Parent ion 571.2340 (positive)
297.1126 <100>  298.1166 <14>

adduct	[2M+Na]+
formula	C14H15FN4O
fragments	297.1126 C14H15FN4NaO+
instrument	Bruker timsTOF Pro 2
collision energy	20 eV
ccs	225.2
